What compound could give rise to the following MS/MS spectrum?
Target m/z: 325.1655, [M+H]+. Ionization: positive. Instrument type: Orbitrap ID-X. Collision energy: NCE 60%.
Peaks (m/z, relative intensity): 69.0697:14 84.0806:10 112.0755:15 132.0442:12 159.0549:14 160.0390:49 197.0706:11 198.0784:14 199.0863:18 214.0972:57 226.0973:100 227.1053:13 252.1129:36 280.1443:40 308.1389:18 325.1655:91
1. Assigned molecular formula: C18H20N4O2
2. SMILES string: CCc1nc(N2CCC(C(N)=O)CC2)c2oc3ccccc3c2n1
